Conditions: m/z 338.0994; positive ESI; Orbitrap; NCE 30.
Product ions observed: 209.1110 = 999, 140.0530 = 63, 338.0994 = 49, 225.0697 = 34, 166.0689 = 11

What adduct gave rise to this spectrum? [M+H]+
Neutral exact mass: 337.0919
Precursor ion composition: C15H20N3O2S2+
Assign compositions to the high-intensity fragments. 225.0697 C10H13N2O2S+, 209.1110 C11H17N2S+, 140.0530 C7H10NS+
Give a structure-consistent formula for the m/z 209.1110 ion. C11H17N2S+
Deduce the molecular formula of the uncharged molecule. C15H19N3O2S2
Note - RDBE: 8
Structure, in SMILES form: Cc1nc(C2CCCN(Cc3nc(C(=O)O)cs3)C2)sc1C
